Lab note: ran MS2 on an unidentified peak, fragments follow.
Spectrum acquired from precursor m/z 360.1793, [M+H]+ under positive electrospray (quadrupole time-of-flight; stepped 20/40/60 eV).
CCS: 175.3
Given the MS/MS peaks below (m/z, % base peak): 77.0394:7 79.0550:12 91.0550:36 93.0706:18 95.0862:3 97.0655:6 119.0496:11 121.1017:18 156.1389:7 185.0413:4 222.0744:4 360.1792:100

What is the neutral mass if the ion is [M+H]+? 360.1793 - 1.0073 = 359.1720 Da.
Note: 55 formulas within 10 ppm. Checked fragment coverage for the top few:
C18H24F3NO3 +3.3 ppm, 100%
C16H21N7O3 +4.0 ppm, 100%
C14H23F2N7S +4.6 ppm, 100%
While C18H24F3NO3 and C16H21N7O3 explain an equal share of the peaks, the assignment goes to C18H24F3NO3 (+3.3 ppm, RDBE 6).
Breaking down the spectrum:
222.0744 C9H11F3NO2+, loss of C9H14O
156.1389 C9H18NO+, loss of C9H7F3O2
121.1017 C9H13+, loss of C9H12F3NO3
119.0496 C8H7O+, loss of C10H18F3NO2
97.0655 C6H9O+, loss of C12H16F3NO2
The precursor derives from 2-({1-oxaspiro[4.5]decan-8-yl}amino)-2-[2-(trifluoromethoxy)phenyl]ethan-1-ol (C18H24F3NO3), SMILES OCC(NC1CCC2(CCCO2)CC1)c1ccccc1OC(F)(F)F.
